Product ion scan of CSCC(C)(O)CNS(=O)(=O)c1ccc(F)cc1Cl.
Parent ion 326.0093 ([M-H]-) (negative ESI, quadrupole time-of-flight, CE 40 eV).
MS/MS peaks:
77.965 11
111.025 3
128.991 22
144.002 7
171.988 20
192.953 13
207.965 100
263.990 3
Ion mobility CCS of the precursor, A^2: 165.7
